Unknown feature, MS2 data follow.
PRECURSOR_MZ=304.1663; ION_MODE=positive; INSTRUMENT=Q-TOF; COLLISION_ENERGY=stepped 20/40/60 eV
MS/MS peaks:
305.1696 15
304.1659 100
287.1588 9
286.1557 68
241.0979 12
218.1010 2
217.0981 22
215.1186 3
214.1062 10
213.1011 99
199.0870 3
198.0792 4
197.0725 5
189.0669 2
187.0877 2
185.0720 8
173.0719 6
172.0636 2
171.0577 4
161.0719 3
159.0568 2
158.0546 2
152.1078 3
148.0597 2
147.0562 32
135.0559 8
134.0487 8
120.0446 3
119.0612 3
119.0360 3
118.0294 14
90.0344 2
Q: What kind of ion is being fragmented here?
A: [M+H]+
Q: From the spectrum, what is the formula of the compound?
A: C16H21N3O3
Q: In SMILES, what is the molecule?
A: CN(C)C(=O)CC1(O)CCCN(c2nccc3occc23)C1
